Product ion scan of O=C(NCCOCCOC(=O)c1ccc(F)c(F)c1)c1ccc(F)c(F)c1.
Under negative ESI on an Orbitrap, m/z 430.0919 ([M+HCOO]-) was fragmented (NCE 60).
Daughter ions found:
mz_values = [44.9976, 93.0137, 113.0198, 157.0092]
intensity_values = [0.15, 0.03, 1.00, 0.13]
